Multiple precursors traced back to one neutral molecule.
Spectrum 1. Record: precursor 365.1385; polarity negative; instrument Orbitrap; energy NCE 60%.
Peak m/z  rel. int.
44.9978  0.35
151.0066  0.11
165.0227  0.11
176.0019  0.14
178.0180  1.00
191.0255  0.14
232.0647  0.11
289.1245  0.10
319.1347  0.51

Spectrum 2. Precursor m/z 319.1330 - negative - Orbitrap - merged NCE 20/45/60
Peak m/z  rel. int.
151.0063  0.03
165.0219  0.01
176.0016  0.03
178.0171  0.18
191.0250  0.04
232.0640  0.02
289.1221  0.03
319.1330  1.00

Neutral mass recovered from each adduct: 320.1403 from 365.1385 as [M+HCOO]-, 320.1403 from 319.1330 as [M-H]-.
1. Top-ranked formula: C16H21ClN4O
2. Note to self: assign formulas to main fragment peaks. from the [M+HCOO]- precursor, 232.0647 C12H11ClN3-, 178.0180 C8H5ClN3-, 176.0019 C8H3ClN3-, 165.0227 C8H6ClN2-
3. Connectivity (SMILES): C1COCCN1CCCCNc1ncnc2cc(Cl)ccc12
4. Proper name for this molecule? 7-chloro-N-(4-morpholin-4-ylbutyl)quinazolin-4-amine
